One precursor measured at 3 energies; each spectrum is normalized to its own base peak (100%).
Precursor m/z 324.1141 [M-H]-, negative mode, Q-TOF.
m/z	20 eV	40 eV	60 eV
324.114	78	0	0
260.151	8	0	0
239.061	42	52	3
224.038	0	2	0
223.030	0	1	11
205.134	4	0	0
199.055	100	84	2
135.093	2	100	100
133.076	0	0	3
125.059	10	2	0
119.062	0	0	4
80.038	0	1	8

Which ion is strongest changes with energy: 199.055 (C8H11N2O2S-) at the low end, 135.093 (C8H11N2-) at the high end.
Q: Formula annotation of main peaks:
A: 199.055 C8H11N2O2S-, 135.093 C8H11N2-
Q: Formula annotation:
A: C13H19N5O3S
Q: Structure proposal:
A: c1(S(=O)(=O)Nc2noc(C(C)C)n2)cn2c(n1)CCCC2C
Q: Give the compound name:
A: 5-methyl-N-[5-(propan-2-yl)-1,2,4-oxadiazol-3-yl]-5H,6H,7H,8H-imidazo[1,2-a]pyridine-2-sulfonamide
